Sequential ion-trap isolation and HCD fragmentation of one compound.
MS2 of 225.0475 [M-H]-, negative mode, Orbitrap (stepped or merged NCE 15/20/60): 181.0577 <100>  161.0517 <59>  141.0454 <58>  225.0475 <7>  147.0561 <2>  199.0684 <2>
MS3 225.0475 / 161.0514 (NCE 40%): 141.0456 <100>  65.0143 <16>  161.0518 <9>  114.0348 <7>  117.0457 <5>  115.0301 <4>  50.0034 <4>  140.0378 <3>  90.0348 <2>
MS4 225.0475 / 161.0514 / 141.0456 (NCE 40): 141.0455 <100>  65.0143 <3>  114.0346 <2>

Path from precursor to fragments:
C10H7F2N2O2-, minus CHFO2 gives C9H6FN2-, minus FH gives C9H5N2-
1. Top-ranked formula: C10H8F2N2O2
2. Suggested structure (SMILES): Cn1c(C(F)(F)C(=O)O)nc2ccccc21
